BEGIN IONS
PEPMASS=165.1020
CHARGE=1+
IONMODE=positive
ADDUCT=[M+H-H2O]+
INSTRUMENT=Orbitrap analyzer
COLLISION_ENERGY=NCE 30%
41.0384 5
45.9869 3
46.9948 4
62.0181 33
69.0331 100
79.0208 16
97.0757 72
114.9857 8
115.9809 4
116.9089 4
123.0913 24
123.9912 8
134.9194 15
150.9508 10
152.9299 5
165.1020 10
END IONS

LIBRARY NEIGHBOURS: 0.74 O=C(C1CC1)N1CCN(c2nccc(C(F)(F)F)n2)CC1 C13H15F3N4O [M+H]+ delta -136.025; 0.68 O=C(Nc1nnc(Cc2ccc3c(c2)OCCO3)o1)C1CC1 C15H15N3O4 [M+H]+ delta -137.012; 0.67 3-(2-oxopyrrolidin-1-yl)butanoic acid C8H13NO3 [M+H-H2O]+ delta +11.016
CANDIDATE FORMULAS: C9H14N2O2 (-1.3 ppm), C4H15ClN6 (+3.4 ppm)
FORMULA: C9H14N2O2
FRAGMENTS: 123.0913 C7H11N2+; 97.0757 C5H9N2+; 69.0331 C4H5O+; 41.0384 C3H5+
GROUPS: carboxylic acid; pyrazole
SMILES: Cc1cc(C)n(C(C)CC(=O)O)n1
